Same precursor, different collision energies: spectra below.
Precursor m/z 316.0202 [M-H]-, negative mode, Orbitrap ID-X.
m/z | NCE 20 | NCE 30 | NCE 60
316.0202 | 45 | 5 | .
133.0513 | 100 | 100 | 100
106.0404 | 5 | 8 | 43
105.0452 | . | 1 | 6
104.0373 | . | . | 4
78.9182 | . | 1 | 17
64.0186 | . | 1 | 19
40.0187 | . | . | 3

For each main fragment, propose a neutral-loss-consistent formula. 133.0513 C6H5N4-; 78.9182 Br-. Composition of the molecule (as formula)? C13H12BrN5. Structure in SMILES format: Cc1nnc2ccc(NCc3ccc(Br)cc3)nn12. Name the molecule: N-[(4-bromophenyl)methyl]-3-methyl-[1,2,4]triazolo[4,3-b]pyridazin-6-amine.
